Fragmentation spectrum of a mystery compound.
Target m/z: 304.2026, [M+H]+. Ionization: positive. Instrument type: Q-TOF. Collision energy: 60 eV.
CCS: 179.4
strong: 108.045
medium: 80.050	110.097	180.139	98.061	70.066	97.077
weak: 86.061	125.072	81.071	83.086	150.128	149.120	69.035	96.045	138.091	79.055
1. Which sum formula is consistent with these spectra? C17H25N3O2
2. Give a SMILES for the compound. O=C(NCc1ncccc1O)C1CCN(C2CCCCC2)C1
